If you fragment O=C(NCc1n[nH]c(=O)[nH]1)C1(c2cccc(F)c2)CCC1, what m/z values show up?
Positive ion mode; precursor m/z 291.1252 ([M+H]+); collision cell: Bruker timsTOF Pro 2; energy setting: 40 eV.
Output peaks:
- major: 109.0457 [C7H6F+] 149.0769 [C10H10F+]
- moderate: 98.0355 121.0456 [C8H6F+] 129.0704 [C10H9+] 134.0533 [C9H7F+] 147.0616 [C10H8F+]
- minor: 101.0380 [C8H5+] 133.0455 [C9H6F+]
